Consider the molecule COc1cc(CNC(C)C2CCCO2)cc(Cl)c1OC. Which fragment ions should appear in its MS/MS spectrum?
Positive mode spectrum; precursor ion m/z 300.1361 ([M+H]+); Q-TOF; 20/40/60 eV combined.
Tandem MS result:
mz,intensity
185.038,999
141.011,83
77.039,66
120.022,48
107.050,32
92.026,23
